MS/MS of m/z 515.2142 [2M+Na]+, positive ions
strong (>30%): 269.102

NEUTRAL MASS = 246.1117
FORMULA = C12H14N4O2
FRAGMENTS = 269.102 C12H14N4NaO2+
INSTRUMENT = Bruker timsTOF Pro 2
COLLISION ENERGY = stepped 20/40/60 eV
CCS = 221.3
